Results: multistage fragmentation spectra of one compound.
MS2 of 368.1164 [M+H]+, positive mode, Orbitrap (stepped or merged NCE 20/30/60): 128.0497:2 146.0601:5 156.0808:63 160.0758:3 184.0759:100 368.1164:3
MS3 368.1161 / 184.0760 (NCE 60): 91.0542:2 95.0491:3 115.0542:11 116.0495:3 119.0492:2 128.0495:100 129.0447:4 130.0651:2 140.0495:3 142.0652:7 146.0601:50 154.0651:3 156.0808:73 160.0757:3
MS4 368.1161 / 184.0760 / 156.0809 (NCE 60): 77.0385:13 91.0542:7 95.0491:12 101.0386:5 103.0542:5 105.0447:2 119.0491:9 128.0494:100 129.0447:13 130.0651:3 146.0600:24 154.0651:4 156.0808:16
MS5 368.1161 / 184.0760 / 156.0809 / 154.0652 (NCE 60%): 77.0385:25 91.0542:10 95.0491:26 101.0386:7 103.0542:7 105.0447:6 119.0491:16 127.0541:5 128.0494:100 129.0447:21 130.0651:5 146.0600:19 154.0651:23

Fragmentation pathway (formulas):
C20H19ClN3O2+, minus C8H9ClN2O gives C12H10NO+, minus CO gives C11H10N+, minus H2 gives C11H8N+
Formula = C20H18ClN3O2
Name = N-{[(4-chlorophenyl)carbamoyl]methyl}-3-(quinolin-2-yl)propanamide
Smiles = O=C(CCc1ccc2ccccc2n1)NCC(=O)Nc1ccc(Cl)cc1
